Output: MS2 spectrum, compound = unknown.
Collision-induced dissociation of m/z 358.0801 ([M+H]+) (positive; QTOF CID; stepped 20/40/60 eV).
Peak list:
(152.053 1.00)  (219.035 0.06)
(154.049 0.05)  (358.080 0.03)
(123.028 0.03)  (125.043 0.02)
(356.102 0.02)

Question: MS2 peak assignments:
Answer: 219.035 C9H7N4OS+; 152.053 C8H10NS+
Question: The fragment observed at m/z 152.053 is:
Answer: C8H10NS+
Question: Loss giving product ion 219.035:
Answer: C7H9NS
Question: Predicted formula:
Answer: C16H15N5OS2
Question: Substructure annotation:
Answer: tertiary amine; thiophene; pyrimidine
Question: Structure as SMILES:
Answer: Cn1c(=O)c2sccc2n2c(CN3CCc4sccc4C3)nnc12
